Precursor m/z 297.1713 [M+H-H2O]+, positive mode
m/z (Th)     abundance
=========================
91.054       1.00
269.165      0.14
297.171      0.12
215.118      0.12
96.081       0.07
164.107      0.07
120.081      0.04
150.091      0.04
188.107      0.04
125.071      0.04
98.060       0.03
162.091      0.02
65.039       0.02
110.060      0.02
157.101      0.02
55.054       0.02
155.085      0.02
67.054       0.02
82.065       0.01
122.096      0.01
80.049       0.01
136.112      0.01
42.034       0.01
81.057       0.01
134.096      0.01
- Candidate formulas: C17H22N4O2 (+1.0 ppm), C9H26N6O4S (+3.1 ppm), C16H27ClN2O2 (-4.8 ppm); 14 CHNOPSFCl formulas within 5 ppm
- Top-ranked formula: C17H22N4O2
- Which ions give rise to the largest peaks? 164.107 C10H14NO+, 150.091 C9H12NO+, 120.081 C8H10N+, 96.081 C6H10N+, 91.054 C7H7+
- Unsaturation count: 9
- Annotated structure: CC(C)(O)c1cn(CC2CC(=O)N(Cc3ccccc3)C2)nn1
- Name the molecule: 1-benzyl-4-{[4-(2-hydroxypropan-2-yl)-1H-1,2,3-triazol-1-yl]methyl}pyrrolidin-2-one
- Which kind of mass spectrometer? Orbitrap ID-X
- CE: stepped or merged NCE 20/30/60
